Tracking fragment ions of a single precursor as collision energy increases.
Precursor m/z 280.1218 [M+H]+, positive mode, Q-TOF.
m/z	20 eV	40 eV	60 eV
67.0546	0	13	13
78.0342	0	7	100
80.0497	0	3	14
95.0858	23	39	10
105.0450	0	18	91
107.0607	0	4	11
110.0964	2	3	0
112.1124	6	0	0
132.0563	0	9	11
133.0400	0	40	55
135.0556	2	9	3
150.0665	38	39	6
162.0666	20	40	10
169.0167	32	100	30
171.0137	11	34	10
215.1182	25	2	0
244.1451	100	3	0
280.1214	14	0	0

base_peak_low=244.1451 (C14H18N3O+); base_peak_high=78.0342 (C5H4N+)
Which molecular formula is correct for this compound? C14H18ClN3O. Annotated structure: Cc1c(Cl)cncc1NC(=O)N1CC2CCCCC21.
